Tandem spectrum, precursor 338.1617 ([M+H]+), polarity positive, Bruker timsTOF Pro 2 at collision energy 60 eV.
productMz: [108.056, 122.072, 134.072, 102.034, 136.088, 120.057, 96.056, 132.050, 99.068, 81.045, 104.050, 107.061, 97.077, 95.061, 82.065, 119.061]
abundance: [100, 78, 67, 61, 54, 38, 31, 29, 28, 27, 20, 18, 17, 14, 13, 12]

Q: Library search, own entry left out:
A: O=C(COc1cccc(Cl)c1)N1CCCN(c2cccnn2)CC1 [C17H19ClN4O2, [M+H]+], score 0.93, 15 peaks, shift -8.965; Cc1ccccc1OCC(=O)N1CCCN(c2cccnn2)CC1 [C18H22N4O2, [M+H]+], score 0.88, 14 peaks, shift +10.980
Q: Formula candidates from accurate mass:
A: C18H19N5O2 (+1.6 ppm), C16H24N3O3P (-3.3 ppm), C14H25ClFN3O3 (-7.2 ppm); 38 CHNOPSFCl formulas within 10 ppm
Q: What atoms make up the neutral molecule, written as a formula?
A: C18H19N5O2
Q: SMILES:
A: N#Cc1ccc(OCC(=O)N2CCCN(c3cccnn3)CC2)cc1
